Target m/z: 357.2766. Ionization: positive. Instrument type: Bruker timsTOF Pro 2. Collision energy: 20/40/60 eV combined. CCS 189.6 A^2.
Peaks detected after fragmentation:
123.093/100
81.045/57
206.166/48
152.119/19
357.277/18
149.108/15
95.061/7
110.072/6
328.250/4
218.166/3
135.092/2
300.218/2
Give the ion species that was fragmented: [M+H]+
So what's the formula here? C20H32N6
Can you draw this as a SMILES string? CC(C)n1cc(CNCC2CCCN(C3CC3)C2c2ccnn2C)cn1
